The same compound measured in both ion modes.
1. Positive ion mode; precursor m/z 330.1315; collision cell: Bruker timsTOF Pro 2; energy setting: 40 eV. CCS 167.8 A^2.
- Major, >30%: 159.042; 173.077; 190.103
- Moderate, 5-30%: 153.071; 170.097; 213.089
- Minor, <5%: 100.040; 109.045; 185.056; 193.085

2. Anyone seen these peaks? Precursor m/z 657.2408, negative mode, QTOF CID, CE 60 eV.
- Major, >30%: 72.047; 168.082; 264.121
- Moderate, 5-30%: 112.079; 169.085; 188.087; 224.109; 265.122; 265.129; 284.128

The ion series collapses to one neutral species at 329.1242 from 330.1315 as [M+H]+; 329.1240 from 657.2408 as [2M-H]-.
Anyone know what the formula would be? C16H18F3NO3. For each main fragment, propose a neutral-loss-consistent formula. from the [2M-H]- precursor, 264.121 C15H16F2NO-, 188.087 C12H11FN-, 168.082 C12H10N-, 72.047 C3H6NO-. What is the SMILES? CC(C(=O)O)C(=O)NC1CCCC1c1ccccc1C(F)(F)F.
